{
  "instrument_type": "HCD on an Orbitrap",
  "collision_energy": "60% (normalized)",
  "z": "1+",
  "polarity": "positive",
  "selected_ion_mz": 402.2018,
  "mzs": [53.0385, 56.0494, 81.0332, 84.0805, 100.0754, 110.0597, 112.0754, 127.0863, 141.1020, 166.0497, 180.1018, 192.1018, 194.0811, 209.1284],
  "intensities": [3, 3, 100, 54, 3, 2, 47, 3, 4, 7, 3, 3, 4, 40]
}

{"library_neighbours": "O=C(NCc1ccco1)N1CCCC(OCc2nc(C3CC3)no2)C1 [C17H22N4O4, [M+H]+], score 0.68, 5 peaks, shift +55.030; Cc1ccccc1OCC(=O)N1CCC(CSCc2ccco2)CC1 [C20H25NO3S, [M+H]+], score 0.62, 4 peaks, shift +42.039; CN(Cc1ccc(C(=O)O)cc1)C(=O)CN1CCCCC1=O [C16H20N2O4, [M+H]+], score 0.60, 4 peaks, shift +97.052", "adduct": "[M+H]+", "candidate_formulas": "C13H31N5O7S (+0.3 ppm), C14H30ClF2N7S (+1.3 ppm), C21H27N3O5 (-1.4 ppm), C18H28FN3O6 (-4.2 ppm), C25H27N3S (+4.9 ppm); 39 CHNOPSFCl formulas within 5 ppm", "formula": "C21H27N3O5", "diagnostic_ions": "84.0805 = tetrahydropyridinium (piperidine type)", "groups": "ester, amide, piperidine, furan", "smiles": "CCOC(=O)c1c(C)[nH]c(C(=O)N2CCCC(C(=O)NCc3ccco3)C2)c1C", "name": "ETHYL 5-(3-{[(FURAN-2-YL)METHYL]CARBAMOYL}PIPERIDINE-1-CARBONYL)-2,4-DIMETHYL-1H-PYRROLE-3-CARBOXYLATE"}
